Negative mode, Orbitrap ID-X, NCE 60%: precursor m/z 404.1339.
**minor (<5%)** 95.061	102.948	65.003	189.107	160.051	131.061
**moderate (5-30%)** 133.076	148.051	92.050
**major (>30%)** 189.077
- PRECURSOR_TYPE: [M-H]-
- Formula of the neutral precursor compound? C19H18F3N5O2
- SMILES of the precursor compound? FC(F)(F)c1cccc(C(=O)NCCn2nc(-n3nc(C)cc3C)ccc2=O)c1
